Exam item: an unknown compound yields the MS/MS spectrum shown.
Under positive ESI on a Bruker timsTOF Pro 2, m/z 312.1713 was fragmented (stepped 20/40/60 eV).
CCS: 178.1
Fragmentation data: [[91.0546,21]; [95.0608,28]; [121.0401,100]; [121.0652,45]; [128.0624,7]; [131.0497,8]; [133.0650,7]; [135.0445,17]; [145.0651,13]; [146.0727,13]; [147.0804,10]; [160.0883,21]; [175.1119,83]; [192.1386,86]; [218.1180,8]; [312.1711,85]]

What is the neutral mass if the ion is [M+H]+? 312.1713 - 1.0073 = 311.1640 Da.
26 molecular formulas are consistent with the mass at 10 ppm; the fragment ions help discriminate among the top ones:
C15H22FN3O3 -1.6 ppm, 100%
C18H21N3O2 +2.1 ppm, 100%
C13H22ClN7 +4.8 ppm, 87%
C11H18FN9O +7.0 ppm, 95%
C15H25N3O2S -8.8 ppm, 100%
Candidate C18H21N3O2 preferred (+2.1 ppm, RDBE 10); candidates such as C15H22FN3O3 achieve the same coverage only with more heteroatom kinds.
Diagnostic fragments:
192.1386 C12H18NO+, loss of C6H4N2O
175.1119 C12H15O+, loss of C6H7N3O
160.0883 C9H10N3+, loss of C9H12O2
146.0727 C8H8N3+, loss of C10H14O2
145.0651 C10H9O+, loss of C8H13N3O
121.0652 C8H9O+, loss of C10H13N3O
121.0401 C6H5N2O+, loss of C12H17NO
95.0608 C5H7N2+, loss of C13H15NO2
91.0546 C7H7+, loss of C11H15N3O2; benzyl/tropylium
Proposed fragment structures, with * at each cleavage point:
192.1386 *N1CC(C)CC1c1cccc(OC)c1
175.1119 *CC(C)CC(*)c1cccc(OC)c1
121.0652 *C(*)c1cccc(OC)c1
121.0401 *C(=O)Nc1ccncc1
The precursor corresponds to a C18H21N3O2 species with structure COc1cccc(C2CC(C)CN2C(=O)Nc2ccncc2)c1.
